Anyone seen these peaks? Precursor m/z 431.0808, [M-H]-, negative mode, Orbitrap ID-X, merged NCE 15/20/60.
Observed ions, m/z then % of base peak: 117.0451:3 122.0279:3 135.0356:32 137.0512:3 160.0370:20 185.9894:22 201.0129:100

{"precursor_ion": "C17H15F4N4O3S-", "formula": "C17H16F4N4O3S", "rdbe": "10", "smiles": "CN1c2ccc(F)cc2N(CCNC(=O)Nc2ccccc2C(F)(F)F)S1(=O)=O"}
